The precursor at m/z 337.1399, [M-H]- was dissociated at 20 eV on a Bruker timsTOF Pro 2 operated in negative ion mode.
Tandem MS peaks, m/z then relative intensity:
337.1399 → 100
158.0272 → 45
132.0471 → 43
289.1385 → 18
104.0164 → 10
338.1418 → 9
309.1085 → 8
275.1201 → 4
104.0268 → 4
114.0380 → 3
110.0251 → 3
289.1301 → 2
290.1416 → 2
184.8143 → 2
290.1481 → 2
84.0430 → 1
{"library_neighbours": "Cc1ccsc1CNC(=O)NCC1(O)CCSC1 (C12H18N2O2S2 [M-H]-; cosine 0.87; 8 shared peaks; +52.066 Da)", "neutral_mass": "338.1464", "candidate_formulas": "C17H23FN2O2S (+2.2 ppm), C12H19ClN10 (-3.2 ppm), C9H22ClF3N6O2 (+8.0 ppm); 53 CHNOPSFCl formulas within 10 ppm", "formula": "C17H23FN2O2S", "fragments": "309.1085 C15H18FN2O2S-; 289.1385 C16H21N2OS-; 158.0272 C6H8NO2S-", "rdbe": "7", "name": "3-{[1-(4-fluorophenyl)cyclobutyl]methyl}-1-[(3-hydroxythiolan-3-yl)methyl]urea", "smiles": "c1(F)ccc(C2(CNC(=O)NCC3(O)CCSC3)CCC2)cc1"}
